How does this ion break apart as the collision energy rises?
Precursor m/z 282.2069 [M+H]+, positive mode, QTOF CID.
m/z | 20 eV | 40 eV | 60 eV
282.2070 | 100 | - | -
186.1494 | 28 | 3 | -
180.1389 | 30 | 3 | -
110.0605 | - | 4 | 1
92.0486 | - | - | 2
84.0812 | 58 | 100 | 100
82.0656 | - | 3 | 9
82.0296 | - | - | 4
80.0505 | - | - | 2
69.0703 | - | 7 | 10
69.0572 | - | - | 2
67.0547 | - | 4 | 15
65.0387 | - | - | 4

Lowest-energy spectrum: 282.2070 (C16H28NO3+) on top. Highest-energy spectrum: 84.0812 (C5H10N+) on top.
Formula: C16H27NO3
Smiles: O=C(CC1CCC1)N1CCC(OCC2CCOC2)CC1
Name: 2-cyclobutyl-1-{4-[(oxolan-3-yl)methoxy]piperidin-1-yl}ethan-1-one
